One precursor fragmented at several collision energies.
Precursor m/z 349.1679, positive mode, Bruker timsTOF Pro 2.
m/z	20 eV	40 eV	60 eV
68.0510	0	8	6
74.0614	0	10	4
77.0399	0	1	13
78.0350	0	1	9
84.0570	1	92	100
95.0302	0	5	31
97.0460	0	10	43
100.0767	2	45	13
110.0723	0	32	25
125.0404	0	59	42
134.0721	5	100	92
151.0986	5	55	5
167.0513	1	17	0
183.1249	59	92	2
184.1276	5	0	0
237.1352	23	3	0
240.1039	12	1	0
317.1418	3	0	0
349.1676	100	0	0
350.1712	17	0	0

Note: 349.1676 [C17H22FN4O3+] is the top peak at low CE, replaced by 84.0570 [C3H6N3+] once the energy is high.
Determine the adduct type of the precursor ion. [M+H]+
Exercise: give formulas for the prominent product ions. 240.1039 C12H15FNO3+; 167.0513 C9H8FO2+; 125.0404 C7H6FO+; 100.0767 C5H10NO+; 97.0460 C6H6F+; 95.0302 C6H4F+; 84.0570 C3H6N3+
Give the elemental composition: C17H21FN4O3
Deduced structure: COC1CC(c2nc(C)n[nH]2)N(C(=O)CCOc2ccccc2F)C1
What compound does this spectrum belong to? 3-(2-fluorophenoxy)-1-[(2S,4R)-4-methoxy-2-(3-methyl-1H-1,2,4-triazol-5-yl)pyrrolidin-1-yl]propan-1-one
